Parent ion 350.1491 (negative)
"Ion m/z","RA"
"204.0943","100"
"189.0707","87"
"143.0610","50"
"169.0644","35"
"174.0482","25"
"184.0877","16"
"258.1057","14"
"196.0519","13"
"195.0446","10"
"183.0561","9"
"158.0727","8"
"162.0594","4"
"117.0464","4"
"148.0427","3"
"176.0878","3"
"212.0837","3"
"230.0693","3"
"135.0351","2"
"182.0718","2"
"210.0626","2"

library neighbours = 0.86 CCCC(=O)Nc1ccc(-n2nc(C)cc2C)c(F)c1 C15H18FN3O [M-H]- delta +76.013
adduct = [M-H]-
candidate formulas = C18H20F3N3O (+1.5 ppm), C20H21N3O3 (-5.5 ppm), C10H21F4N5O4 (+9.7 ppm); 53 CHNOPSFCl formulas within 10 ppm
formula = C18H20F3N3O
smiles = Cc1cc(C)n(-c2ccc(NC(=O)C3CCC(F)(F)CC3)cc2F)n1
instrument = Bruker timsTOF Pro 2
collision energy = 60 eV
ccs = 199.7
